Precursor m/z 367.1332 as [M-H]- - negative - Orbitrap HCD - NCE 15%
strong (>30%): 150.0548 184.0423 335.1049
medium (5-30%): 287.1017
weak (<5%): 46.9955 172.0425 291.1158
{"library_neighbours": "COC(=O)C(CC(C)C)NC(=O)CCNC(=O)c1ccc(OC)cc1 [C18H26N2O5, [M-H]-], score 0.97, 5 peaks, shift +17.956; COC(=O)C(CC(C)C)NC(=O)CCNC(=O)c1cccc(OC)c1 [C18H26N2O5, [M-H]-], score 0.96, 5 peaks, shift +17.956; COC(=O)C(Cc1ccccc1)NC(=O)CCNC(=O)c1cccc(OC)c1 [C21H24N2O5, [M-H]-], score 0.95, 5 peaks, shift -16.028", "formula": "C17H24N2O5S", "precursor_ion": "C17H23N2O5S-", "smiles": "COC(=O)C(CCSC)NC(=O)CCNC(=O)c1cccc(OC)c1"}
